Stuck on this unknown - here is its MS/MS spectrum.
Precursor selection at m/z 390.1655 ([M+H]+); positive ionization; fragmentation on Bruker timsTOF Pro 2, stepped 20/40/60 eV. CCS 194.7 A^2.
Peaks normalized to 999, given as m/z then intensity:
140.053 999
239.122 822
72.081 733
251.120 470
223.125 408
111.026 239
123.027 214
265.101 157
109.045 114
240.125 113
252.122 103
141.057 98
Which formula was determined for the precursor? C20H25FN3O2S+. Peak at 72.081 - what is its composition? C4H10N+. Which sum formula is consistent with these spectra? C20H24FN3O2S. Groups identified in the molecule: amide, urea, benzene ring, thiophene, aryl fluoride. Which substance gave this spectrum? 1-[(4-fluorophenyl)methyl]-3-(1-oxo-1-{4H,5H,6H,7H-thieno[3,2-c]pyridin-5-yl}pentan-2-yl)urea. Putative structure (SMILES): CCCC(NC(=O)NCc1ccc(F)cc1)C(=O)N1CCc2sccc2C1.
